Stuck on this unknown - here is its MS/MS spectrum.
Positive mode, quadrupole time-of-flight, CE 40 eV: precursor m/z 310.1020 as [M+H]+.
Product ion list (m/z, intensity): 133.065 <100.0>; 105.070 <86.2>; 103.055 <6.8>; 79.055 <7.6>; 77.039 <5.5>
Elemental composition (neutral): C17H15N3OS
Putative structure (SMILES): s1nc(-c2ccccc2)nc1NC(=O)c1cc(C)ccc1C
